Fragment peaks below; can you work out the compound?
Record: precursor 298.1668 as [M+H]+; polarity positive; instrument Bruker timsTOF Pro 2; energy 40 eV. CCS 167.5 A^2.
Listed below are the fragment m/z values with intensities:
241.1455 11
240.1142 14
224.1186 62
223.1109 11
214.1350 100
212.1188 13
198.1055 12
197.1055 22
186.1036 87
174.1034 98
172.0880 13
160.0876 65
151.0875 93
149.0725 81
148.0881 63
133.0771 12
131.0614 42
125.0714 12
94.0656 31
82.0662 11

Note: [M+H]+ assumed; M = 298.1668 - 1.0073 = 297.1595 Da.
Formula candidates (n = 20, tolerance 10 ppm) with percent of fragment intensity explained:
C16H19N5O +1.9 ppm, 97%
C13H20FN5O2 -2.0 ppm, 75%
C14H24N3O2P -3.7 ppm, 62%
C13H23N5OS -9.4 ppm, 61%
C9H24N5O4P +9.9 ppm, 60%
Most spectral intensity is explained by C16H19N5O; it sits at +1.9 ppm with RDBE 10.
The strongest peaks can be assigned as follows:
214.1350 C13H16N3+, loss of C3H4N2O
186.1036 C11H12N3+, loss of C5H8N2O
174.1034 C10H12N3+, loss of C6H8N2O
160.0876 C9H10N3+, loss of C7H10N2O
151.0875 C8H11N2O+, loss of C8H9N3
149.0725 C8H9N2O+, loss of C8H11N3
148.0881 C8H10N3+, loss of C8H10N2O
Substructures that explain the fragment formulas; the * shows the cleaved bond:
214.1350 *C1CCCN(c2nc(C)cc(C)c2C#N)C1
151.0875 *CCCC(C*)c1nc(C)no1
149.0725 *CCCC(C*)c1nc(C)no1
148.0881 *N(*)c1nc(C)cc(C)c1C#N
The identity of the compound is c1(C)cc(C)nc(N2CCCC(c3nc(C)no3)C2)c1C#N, formula C16H19N5O.
Stereoisomers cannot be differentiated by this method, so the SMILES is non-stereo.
